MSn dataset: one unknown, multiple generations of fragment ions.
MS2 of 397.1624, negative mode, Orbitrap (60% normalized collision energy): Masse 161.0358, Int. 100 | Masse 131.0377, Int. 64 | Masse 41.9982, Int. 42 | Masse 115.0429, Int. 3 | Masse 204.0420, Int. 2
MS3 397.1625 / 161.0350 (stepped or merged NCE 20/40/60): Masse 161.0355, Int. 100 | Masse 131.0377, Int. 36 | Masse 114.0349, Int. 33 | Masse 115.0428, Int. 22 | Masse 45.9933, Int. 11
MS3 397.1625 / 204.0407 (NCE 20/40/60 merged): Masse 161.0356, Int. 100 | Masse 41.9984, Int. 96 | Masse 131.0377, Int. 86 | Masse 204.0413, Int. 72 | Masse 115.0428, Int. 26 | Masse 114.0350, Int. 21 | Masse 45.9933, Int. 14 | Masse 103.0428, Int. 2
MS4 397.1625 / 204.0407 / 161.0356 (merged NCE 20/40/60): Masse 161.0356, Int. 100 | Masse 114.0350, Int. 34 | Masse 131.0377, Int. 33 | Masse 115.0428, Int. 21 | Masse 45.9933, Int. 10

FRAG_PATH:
C19H21N6O4-, minus C11H16N4O2 gives C8H5N2O2-
C19H21N6O4-, minus C10H15N3O gives C9H6N3O3-, minus CHNO gives C8H5N2O2-
Note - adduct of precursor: [M-H]-
Top-ranked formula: C19H22N6O4
SMILES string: Cc1[nH]ncc1CCCNC(=O)CCNC(=O)c1cc2cccc([N+](=O)[O-])c2[nH]1
